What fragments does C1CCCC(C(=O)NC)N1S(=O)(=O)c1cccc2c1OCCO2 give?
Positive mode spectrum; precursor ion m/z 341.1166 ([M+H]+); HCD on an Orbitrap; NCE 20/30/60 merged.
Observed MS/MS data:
79.0539 57 C6H7+
84.0806 473 C5H10N+
107.0126 870 C6H3O2+
107.0489 219 C7H7O+
163.0502 159
199.0061 148 C8H7O4S+
217.0167 116
282.0796 999 C13H16NO4S+
